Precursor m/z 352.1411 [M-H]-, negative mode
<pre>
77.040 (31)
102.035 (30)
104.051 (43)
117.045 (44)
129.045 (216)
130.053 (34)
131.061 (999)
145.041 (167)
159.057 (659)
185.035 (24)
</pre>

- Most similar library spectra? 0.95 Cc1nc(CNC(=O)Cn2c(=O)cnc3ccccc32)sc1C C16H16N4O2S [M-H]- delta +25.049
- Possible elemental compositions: C18H27NO2S2 (+0.2 ppm), C15H23ClF3N3O (+0.6 ppm), C18H19N5O3 (-1.2 ppm), C15H25F2NO4S (+3.2 ppm), C16H24N3O4P (-5.9 ppm); 52 CHNOPSFCl formulas within 10 ppm
- Top-ranked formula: C18H19N5O3
- Main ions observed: 159.057 C9H7N2O-; 131.061 C8H7N2-; 129.045 C8H5N2-
- Compound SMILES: Cn1nccc1C1OCCC1NC(=O)Cn1c(=O)cnc2ccccc21
- Instrument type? Bruker timsTOF Pro 2
- Collision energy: 40 eV
- CCS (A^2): 180.3
